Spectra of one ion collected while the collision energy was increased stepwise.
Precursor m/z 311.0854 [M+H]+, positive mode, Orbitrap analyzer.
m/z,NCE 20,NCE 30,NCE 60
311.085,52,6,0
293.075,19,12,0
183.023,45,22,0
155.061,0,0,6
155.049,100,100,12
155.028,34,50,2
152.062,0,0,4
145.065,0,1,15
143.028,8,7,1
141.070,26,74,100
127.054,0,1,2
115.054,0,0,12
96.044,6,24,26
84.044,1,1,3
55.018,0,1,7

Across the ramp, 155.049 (C11H7O+) is the base peak at the low end and 141.070 (C11H9+) at the high end.
What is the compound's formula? C17H14N2O2S. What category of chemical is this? Naphthalenes. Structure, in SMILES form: Cc1cc(=O)nc(SCC(=O)c2cccc3ccccc23)[nH]1.
